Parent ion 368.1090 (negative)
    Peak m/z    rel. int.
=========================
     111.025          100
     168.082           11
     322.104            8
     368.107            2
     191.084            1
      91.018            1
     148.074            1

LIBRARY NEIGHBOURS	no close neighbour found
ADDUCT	[M+HCOO]-
CANDIDATE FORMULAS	C8H18FN9S2 (-0.8 ppm), C15H18FN3O2S (+1.3 ppm), C8H15F2N9OS (+6.1 ppm); 53 CHNOPSFCl formulas within 10 ppm
FORMULA	C15H18FN3O2S
SMILES	CC(CNC(=O)NCc1cnc(C)s1)Oc1ccccc1F
INSTRUMENT	Bruker timsTOF Pro 2
COLLISION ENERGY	20 eV
CCS	190.4
